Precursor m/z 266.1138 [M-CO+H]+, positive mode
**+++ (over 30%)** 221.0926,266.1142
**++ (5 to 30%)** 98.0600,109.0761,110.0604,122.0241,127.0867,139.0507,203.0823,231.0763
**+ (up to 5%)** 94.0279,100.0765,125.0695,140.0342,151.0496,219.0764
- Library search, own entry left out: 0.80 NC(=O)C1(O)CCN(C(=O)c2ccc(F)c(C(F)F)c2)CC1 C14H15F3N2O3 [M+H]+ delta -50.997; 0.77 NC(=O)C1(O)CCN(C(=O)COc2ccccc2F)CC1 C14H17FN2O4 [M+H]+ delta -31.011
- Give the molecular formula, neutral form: C13H15N3O5
- Precursor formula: C12H16N3O4+
- Neutral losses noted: CH3NO (formamide (or NH3 + CO)) to 221.0926
- Rings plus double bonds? 8
- Which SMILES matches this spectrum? c1ccc(C(=O)N2CCOCC2C(=O)O)cc1NC(N)=O
- Instrument: Bruker timsTOF Pro 2
- CE: 20 eV
- Collision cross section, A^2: 162.6
